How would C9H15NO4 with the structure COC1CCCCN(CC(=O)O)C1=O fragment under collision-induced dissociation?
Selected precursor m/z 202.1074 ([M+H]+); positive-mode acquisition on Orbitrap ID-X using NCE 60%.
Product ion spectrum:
41.0384 <378> [C3H5+]
44.0493 <633> [C2H6N+]
67.0539 <348> [C5H7+]
68.0491 <857> [C4H6N+]
71.0488 <263> [C4H7O+]
96.0804 <1000> [C6H10N+]
114.0546 <263> [C5H8NO2+]
142.0859 <283> [C7H12NO2+]
